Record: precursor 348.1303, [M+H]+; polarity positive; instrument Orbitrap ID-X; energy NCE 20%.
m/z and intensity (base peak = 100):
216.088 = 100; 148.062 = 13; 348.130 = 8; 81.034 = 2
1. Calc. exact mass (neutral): 347.1230
2. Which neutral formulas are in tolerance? C15H17N5O5 (+0.2 ppm), C21H15F2N3 (-1.1 ppm), C10H18ClN9O3 (+2.6 ppm), C17H27Cl2NS (-3.2 ppm), C12H23F2NO6S (+4.6 ppm); 35 CHNOPSFCl formulas within 5 ppm
3. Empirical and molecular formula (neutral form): C15H17N5O5
4. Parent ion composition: C15H18N5O5+
5. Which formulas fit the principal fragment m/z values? 216.088 C10H10N5O+; 148.062 C6H6N5+
6. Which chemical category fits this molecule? Nucleosides, nucleotides, and analogues / Purine nucleosides
7. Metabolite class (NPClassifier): Alkaloids; Pseudoalkaloids
8. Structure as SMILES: OCC1OC(n2cnc3c(NCc4ccco4)ncnc32)C(O)C1O
9. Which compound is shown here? Kinetin riboside
10. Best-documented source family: Arecaceae
